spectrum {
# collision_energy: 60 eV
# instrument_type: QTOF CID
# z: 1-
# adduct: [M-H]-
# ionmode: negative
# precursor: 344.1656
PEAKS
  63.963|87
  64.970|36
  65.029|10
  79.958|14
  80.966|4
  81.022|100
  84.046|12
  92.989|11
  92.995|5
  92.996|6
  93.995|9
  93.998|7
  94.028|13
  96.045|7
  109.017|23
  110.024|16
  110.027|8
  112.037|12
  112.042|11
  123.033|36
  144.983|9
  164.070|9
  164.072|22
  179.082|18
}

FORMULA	C15H27N3O4S
SMILES	CCN(CC)C(CNC(=O)c1ccc(S(=O)(=O)NC)o1)C(C)C
NAME	N-[2-(diethylamino)-3-methylbutyl]-5-(methylsulfamoyl)furan-2-carboxamide
